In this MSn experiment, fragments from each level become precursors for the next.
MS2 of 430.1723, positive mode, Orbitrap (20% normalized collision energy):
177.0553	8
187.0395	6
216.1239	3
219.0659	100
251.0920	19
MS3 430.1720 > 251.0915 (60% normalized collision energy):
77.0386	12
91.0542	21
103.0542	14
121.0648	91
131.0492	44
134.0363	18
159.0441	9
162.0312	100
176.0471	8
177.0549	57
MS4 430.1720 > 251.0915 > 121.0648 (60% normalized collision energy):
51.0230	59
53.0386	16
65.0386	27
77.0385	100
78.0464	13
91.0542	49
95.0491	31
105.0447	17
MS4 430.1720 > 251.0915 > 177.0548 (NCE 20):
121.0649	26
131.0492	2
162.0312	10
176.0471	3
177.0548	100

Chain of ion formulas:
C19H28NO10+ -(C6H13NO5)-> C13H15O5+ -(C5H6O4)-> C8H9O+
C19H28NO10+ -(C6H13NO5)-> C13H15O5+ -(C3H6O2)-> C10H9O3+
PRECURSOR_TYPE:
[M+NH4]+
Top-ranked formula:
C19H24O10
Which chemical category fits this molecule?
Organic oxygen compounds > Organooxygen compounds > Carbohydrates and carbohydrate conjugates
Structure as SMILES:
COC(=O)CCc1cc2ccoc2c(OC)c1OC1OC(CO)C(O)C(O)C1O
Common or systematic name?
Cnidioside B methyl ester
